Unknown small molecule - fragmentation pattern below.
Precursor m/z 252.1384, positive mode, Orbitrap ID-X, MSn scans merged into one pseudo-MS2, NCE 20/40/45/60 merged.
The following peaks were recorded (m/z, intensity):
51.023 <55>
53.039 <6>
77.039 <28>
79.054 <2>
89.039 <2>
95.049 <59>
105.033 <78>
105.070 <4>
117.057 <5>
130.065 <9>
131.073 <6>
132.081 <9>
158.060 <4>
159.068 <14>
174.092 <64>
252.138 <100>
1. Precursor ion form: [M+H]+
2. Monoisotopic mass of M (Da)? 251.1310
3. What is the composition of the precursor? C17H18NO+
4. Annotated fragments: 174.092 C11H12NO+; 159.068 C10H9NO+; 132.081 C9H10N+; 131.073 C9H9N+; 130.065 C9H8N+; 117.057 C8H7N+; 105.033 C7H5O+; 77.039 C6H5+
5. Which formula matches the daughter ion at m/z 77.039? C6H5+
6. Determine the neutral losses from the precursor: C6H6 (benzene) to 174.092
7. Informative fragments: 105.033 = benzoyl; 77.039 = phenyl
8. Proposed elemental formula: C17H17NO
9. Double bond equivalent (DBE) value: 10
10. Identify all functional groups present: ketone; aniline nitrogen; benzene ring
11. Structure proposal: Cc1ccc(C)c(NC=CC(=O)c2ccccc2)c1
